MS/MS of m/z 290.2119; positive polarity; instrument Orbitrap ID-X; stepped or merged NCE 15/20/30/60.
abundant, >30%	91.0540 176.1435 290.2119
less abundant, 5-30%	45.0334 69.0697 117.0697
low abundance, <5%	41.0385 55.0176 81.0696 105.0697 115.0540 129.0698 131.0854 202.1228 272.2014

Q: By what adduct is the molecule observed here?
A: [M+H]+
Q: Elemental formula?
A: C18H27NO2
Q: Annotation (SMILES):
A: CC(C)C(O)CC(=O)N1CCC(Cc2ccccc2)CC1
